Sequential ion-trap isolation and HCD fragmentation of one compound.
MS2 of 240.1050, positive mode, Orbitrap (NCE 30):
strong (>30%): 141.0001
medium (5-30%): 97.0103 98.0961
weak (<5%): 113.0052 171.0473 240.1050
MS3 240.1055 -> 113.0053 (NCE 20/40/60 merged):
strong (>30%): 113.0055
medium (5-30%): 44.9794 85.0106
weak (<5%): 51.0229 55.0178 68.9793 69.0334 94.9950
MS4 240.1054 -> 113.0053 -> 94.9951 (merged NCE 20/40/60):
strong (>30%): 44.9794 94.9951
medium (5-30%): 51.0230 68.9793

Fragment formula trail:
C12H18NO2S+ -(C7H13NO)-> C5H5OS+ -(H2O)-> C5H3S+
- Adduct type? [M+H]+
- Give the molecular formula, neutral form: C12H17NO2S
- What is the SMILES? CC1CCCN(Cc2ccc(C(=O)O)s2)C1
